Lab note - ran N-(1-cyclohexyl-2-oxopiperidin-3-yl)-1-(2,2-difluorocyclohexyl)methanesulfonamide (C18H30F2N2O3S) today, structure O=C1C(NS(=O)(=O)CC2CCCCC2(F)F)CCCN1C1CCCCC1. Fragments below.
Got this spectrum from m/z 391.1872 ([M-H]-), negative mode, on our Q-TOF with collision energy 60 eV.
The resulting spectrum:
BIG PEAKS, >30% | 63.963
MID-SIZE PEAKS, 5-30% | 111.056, 160.114, 163.125
SMALL PEAKS, <5% | 78.974, 96.045, 115.032, 160.109, 163.119, 167.155, 178.124, 193.131, 195.152, 206.150, 241.101, 259.110
